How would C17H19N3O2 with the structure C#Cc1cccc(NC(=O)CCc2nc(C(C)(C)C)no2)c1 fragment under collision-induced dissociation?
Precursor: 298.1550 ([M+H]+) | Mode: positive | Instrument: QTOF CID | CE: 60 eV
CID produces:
(74.0148 6%) <C6H2+>
(75.0225 30%) <C6H3+>
(77.0388 3%) <C6H5+>
(89.0388 18%)
(91.0542 19%)
(101.0387 100%) <C8H5+>
(102.0470 2%) <C8H6+>
(115.0543 4%)
(116.0497 36%) <C8H6N+>
(118.0651 11%) <C8H8N+>
(127.0550 12%)
(129.0451 3%) <C8H5N2+>
(130.0648 3%) <C9H8N+>
(143.0730 6%) <C10H9N+>
(144.0457 5%) <C9H6NO+>
(144.0811 4%) <C10H10N+>
(154.0655 6%) <C11H8N+>
Ion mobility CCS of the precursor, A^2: 177.5
